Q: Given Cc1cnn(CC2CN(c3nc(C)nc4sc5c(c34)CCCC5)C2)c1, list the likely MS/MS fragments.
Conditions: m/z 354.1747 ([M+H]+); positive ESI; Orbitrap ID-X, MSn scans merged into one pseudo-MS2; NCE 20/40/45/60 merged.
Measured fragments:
- Abundant (>30%): 354.174 [C19H24N5S+] 272.122 [C15H18N3S+] 244.090 [C13H14N3S+] 232.090 [C12H14N3S+] 174.037 [C10H8NS+] 135.092 [C8H11N2+] 133.011 89.038
